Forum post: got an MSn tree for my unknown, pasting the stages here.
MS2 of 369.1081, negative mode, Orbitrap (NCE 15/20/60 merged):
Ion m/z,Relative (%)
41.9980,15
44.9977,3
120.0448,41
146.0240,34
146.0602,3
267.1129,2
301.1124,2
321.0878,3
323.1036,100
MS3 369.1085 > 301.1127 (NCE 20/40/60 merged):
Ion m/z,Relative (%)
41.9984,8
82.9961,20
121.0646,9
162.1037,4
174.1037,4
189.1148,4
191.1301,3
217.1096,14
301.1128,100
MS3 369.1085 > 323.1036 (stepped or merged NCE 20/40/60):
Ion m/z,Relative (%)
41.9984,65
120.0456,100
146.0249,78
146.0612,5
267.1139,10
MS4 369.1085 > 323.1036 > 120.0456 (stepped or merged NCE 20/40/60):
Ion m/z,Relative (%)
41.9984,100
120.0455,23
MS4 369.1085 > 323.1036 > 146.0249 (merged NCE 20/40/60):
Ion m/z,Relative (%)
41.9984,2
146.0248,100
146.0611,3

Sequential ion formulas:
C19H17N2O6- -(CH2O2)-> C18H15N2O4- -(C11H9NO3)-> C7H6NO-
C19H17N2O6- -(CH2O2)-> C18H15N2O4- -(C10H11NO2)-> C8H4NO2-
adduct: [M+HCOO]-
formula: C18H16N2O4
smiles: C(CN1C(=O)c2ccccc2C1O)N1C(=O)c2ccccc2C1O
name: 2,2'-ethane-1,2-diylbis(3-hydroxy-2,3-dihydro-1H-isoindol-1-one)
